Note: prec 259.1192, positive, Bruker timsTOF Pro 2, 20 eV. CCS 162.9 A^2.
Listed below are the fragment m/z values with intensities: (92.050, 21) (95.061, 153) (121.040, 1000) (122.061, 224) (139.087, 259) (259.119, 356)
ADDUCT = [M+H]+
FORMULA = C13H14N4O2
SMILES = COc1ncccc1CNC(=O)Nc1cccnc1
